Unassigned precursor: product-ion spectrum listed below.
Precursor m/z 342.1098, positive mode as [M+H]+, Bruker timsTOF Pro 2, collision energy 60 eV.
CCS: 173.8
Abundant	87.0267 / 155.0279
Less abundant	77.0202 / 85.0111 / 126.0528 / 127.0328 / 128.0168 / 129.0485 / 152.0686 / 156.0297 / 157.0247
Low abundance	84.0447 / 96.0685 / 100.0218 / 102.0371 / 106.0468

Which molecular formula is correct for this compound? C12H18F3N3O3S
SMILES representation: Cc1nc(NC(=O)N(CCC(F)(F)F)CC(O)CO)sc1C
What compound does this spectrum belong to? 3-[(2S)-2,3-dihydroxypropyl]-1-(4,5-dimethyl-1,3-thiazol-2-yl)-3-(3,3,3-trifluoropropyl)urea
